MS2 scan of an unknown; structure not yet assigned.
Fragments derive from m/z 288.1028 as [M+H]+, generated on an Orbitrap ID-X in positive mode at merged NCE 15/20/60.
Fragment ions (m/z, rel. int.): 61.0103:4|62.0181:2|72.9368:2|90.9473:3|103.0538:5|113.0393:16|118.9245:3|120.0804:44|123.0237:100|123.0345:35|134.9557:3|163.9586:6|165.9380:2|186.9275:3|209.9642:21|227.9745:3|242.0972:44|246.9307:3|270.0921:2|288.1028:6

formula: C16H14FNO3
smiles: O=C(NC(Cc1ccccc1)C(=O)O)c1ccc(F)cc1
name: 2-[(4-fluorophenyl)formamido]-3-phenylpropanoic acid
